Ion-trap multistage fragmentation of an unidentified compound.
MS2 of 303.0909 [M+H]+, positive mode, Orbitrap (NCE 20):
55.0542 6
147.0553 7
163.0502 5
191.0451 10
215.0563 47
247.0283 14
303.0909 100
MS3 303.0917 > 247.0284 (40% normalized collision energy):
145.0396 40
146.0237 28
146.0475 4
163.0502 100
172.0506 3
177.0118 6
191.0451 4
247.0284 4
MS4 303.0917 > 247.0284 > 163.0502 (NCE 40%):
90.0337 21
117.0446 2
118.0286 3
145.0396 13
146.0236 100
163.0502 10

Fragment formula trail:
C14H15N4O2S+ -(C4H8)-> C10H7N4O2S+
Q: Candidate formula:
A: C14H14N4O2S
Q: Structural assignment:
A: C(C)CCSc1nc(=O)c2nc3ccccc3c(=O)n2[nH]1
